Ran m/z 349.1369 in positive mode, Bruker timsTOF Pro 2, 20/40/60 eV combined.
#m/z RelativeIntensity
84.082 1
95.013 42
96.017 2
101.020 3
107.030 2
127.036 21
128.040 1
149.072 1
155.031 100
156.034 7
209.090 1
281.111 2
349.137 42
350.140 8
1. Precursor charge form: [M+H]+
2. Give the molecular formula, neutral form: C18H18F2N2O3
3. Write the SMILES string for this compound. Cc1cc(C(=O)N2CCCN(C(=O)c3ccoc3)CC2)c(F)cc1F
